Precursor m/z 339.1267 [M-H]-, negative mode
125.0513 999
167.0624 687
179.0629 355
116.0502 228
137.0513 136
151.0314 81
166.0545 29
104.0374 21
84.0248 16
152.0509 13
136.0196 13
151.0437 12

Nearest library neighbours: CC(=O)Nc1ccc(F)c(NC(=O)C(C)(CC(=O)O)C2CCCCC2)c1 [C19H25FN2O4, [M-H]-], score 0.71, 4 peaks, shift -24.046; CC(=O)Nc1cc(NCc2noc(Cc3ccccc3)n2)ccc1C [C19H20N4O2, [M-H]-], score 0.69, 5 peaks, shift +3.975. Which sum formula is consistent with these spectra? C18H17FN4O2. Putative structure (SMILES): CC(=O)Nc1ccc(F)c(NCc2nnc(Cc3ccccc3)o2)c1. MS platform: Bruker timsTOF Pro 2. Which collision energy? 40 eV. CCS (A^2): 176.6.
